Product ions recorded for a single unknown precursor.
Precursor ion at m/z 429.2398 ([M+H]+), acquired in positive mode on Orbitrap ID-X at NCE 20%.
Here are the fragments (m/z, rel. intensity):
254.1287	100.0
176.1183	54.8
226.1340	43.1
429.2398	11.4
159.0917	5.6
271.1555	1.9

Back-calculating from [M+H]+, 429.2398 - 1.0073 yields a neutral mass of 428.2325 Da.
Entry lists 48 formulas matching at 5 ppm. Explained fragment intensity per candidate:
C25H28N6O +0.1 ppm, 100%
C22H29FN6O2 -2.5 ppm, 100%
C20H28F4N6 +3.2 ppm, 100%
C23H33N4O2P -3.7 ppm, 100%
Candidates C25H28N6O and C20H28F4N6 explain the spectrum equally; C25H28N6O is correct (+0.1 ppm, RDBE 15).
Annotated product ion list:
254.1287 C15H16N3O+, loss of C10H13N3
226.1340 C14H16N3+, loss of C11H13N3O
176.1183 C10H14N3+, loss of C15H15N3O
159.0917 C10H11N2+, loss of C15H18N4O
Assigned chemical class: Carboxylic acids and derivatives / Amino acids, peptides, and analogues
The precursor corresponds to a C25H28N6O species with structure Cc1cc(C)nc(NC(Cc2ccccc2)C(=O)NCCc2nc3ccccc3n2C)n1.
